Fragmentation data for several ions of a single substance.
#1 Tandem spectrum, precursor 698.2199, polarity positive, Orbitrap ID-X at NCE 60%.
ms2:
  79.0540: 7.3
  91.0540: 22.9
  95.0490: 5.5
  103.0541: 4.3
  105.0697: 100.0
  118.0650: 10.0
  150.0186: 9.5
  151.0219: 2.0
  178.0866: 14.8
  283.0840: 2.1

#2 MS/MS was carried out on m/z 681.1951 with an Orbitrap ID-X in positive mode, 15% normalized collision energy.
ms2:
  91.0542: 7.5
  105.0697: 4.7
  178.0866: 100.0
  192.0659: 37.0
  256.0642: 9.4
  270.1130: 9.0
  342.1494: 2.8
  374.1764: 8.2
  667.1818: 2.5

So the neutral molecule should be 680.1861 from 698.2199 as [M+NH4]+; 680.1878 from 681.1951 as [M+H]+.
{"formula": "C34H36N2O9S2", "fragments": "from the [M+H]+ precursor, 270.1130 C16H16NO3+, 256.0642 C11H14NO4S+, 178.0866 C10H12NO2+, 105.0697 C8H9+, 91.0542 C7H7+", "smiles": "c1(CS(=O)(=O)N(Cc2ccc(N(CC(=O)OC)S(C)(=O)=O)cc2)c2ccc(OCc3ccc(C)cc3)c(C(=O)OC)c2)ccccc1", "name": "PTP1B-IN-2"}
